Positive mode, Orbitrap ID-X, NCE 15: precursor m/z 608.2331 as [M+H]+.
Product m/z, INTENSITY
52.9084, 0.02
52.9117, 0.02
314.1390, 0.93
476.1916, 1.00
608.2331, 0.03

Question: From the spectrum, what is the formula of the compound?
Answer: C29H37NO13
Question: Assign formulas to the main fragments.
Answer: 476.1916 C24H30NO9+; 314.1390 C18H20NO4+
Question: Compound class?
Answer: Isoquinolines and derivatives / Benzylisoquinolines
Question: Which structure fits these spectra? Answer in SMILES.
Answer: c1cc(O)ccc1CC1c2c(ccc(O)c2OC2OC(COC3OCC(O)(CO)C3O)C(O)C(O)C2O)CCN1C(C)=O
